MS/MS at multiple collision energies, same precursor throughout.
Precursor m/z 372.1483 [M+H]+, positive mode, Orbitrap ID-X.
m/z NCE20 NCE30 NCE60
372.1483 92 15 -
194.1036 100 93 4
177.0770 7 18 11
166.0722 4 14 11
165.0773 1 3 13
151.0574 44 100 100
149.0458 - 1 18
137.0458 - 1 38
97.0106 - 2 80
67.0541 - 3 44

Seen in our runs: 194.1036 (C8H12N5O+) tops the low-energy scan, 151.0574 (C9H11S+) tops the high-energy scan.
Q: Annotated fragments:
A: 194.1036 C8H12N5O+, 177.0770 C8H9N4O+, 166.0722 C6H8N5O+, 165.0773 C7H9N4O+, 151.0574 C9H11S+, 149.0458 C6H5N4O+, 137.0458 C5H5N4O+, 97.0106 C5H5S+
Q: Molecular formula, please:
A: C18H21N5O2S
Q: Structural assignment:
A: CCOc1nccn2c(CNC(=O)C3(c4cccs4)CCCC3)nnc12
